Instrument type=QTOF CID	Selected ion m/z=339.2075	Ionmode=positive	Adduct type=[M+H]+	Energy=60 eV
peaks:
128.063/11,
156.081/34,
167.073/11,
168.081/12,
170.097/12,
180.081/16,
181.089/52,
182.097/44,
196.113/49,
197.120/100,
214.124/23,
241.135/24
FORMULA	C21H26N2O2
SMILES	Cc1cc(C)c2nc(C3CC3)cc(C(=O)NCC3CCOCC3)c2c1
